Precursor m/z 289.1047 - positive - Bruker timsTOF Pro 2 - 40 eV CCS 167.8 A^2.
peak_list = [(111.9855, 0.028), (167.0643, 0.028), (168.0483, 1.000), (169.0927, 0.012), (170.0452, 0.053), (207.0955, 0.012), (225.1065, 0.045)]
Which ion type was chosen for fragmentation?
[M+H]+
Candidate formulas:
C9H21FN2O3S2 (-1.2 ppm), C12H20N2O2S2 (+2.8 ppm), C11H16F4O4 (-3.6 ppm), C10H22FO4PS (+4.8 ppm), C10H9FN10 (-7.4 ppm); 42 CHNOPSFCl formulas within 10 ppm
Assigned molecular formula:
C12H20N2O2S2
Contained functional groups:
amide; thiazole
What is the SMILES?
CC(CNC(=O)c1csc(C(C)(C)C)n1)S(C)=O
What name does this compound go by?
2-tert-butyl-N-(2-methanesulfinylpropyl)-1,3-thiazole-4-carboxamide
